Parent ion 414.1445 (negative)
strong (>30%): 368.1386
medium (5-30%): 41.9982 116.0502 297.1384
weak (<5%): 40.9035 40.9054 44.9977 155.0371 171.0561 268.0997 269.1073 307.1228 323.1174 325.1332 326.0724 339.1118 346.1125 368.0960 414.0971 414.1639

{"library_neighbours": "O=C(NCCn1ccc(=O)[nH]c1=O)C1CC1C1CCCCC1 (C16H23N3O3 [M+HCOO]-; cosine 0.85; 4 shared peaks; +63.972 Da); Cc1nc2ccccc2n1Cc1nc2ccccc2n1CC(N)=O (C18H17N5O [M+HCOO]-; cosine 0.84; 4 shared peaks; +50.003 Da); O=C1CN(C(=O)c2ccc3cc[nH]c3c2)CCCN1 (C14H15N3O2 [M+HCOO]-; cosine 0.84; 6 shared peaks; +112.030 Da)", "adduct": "[M+HCOO]-", "neutral_mass": "369.1477", "formula": "C23H19N3O2", "neutral_losses": "CH2O2 (formic acid from the adduct) to 368.1386", "class": "Organoheterocyclic compounds > Indoles and derivatives > Indoles", "smiles": "O=C1NC(=O)C(c2cn3c4c(cccc24)CCC3)C1c1c[nH]c2ccccc12", "name": "Tivantinib", "instrument": "Orbitrap ID-X, MSn scans merged into one pseudo-MS2", "collision_energy": "NCE 15/20/40/60 merged"}
